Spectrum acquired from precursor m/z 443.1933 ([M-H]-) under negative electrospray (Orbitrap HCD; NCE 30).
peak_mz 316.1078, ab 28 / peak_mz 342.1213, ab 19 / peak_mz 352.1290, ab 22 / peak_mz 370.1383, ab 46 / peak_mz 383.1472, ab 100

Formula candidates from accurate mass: C22H28N4O6 (-0.7 ppm), C24H35Cl2FO2 (+1.7 ppm), C21H23F3N8 (+1.8 ppm), C19H35ClF2N2O3S (-4.3 ppm); 78 CHNOPSFCl formulas within 5 ppm
Identify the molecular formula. C22H28N4O6
Is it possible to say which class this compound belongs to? Anthraquinones
Structure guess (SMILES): O=C1c2c(O)ccc(O)c2C(=O)c2c(NCCNCCO)ccc(NCCNCCO)c21
Library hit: mitoxantrone
